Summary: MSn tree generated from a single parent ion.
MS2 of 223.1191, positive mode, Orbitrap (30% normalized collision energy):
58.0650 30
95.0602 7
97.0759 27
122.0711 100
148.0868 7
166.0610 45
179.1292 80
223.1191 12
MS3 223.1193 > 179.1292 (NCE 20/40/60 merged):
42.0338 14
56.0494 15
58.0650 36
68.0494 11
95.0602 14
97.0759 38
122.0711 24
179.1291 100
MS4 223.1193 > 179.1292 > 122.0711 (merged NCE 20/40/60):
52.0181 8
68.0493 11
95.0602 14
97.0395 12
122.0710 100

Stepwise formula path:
C10H15N4O2+ -(CO2)-> C9H15N4+ -(C3H7N)-> C6H8N3+
Adduct	[M+H]+
Formula	C10H14N4O2
Smiles	CN1CCN(c2cnc(C(=O)O)cn2)CC1
